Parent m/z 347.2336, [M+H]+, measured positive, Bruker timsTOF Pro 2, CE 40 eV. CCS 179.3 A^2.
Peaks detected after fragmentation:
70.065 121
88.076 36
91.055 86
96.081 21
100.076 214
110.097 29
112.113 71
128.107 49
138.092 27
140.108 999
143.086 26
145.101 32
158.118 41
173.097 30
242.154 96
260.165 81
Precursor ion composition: C20H31N2O3+. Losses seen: C4H9NO (morpholine) to 260.165. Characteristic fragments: 100.076 = methylene-morpholinium; 91.055 = benzyl/tropylium. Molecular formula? C20H30N2O3. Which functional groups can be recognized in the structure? amide; alcohol; tertiary amine; benzene ring; morpholine. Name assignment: N-[2-hydroxy-2-methyl-3-(morpholin-4-yl)propyl]-2-(3-phenylcyclobutyl)acetamide. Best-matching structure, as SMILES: CC(O)(CNC(=O)CC1CC(c2ccccc2)C1)CN1CCOCC1.
